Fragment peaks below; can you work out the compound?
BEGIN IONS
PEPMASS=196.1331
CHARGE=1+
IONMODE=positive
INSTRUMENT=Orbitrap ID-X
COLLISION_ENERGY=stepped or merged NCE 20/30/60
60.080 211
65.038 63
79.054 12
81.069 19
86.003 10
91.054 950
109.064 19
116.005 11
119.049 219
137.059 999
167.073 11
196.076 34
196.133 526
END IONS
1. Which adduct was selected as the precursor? [M]+
2. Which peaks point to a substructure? 91.054 = benzyl/tropylium, 60.080 = protonated trimethylamine
3. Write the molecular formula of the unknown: C11H18NO2+
4. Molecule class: Benzenoids > Phenols
5. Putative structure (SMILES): C[N+](C)(C)CCc1ccc(O)c(O)c1
6. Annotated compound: Coryneine
